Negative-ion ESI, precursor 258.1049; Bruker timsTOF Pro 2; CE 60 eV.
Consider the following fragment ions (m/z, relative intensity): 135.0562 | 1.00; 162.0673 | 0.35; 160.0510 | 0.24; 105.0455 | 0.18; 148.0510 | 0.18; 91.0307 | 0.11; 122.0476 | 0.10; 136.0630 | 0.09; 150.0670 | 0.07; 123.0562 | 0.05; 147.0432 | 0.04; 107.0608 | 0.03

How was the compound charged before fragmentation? [M-H]-
What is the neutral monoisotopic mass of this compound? 259.1132
What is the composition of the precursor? C11H14F2N3O2-
What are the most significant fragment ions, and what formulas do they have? 162.0673 C8H8N3O-; 148.0510 C7H6N3O-; 135.0562 C7H7N2O-; 105.0455 C6H5N2-; 91.0307 C5H3N2-
m/z 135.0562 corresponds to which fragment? C7H7N2O-
Lost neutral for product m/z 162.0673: C3H6F2O
Determine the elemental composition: C11H15F2N3O2
double_bond_equivalents: 5
Anyone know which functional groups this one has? alcohol; tertiary amine; pyrimidine
Structure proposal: Cc1nc(O)c2c(n1)CN(CC(C)(O)C(F)F)C2
What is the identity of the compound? 6-(3,3-difluoro-2-hydroxy-2-methylpropyl)-2-methyl-5H,6H,7H-pyrrolo[3,4-d]pyrimidin-4-ol
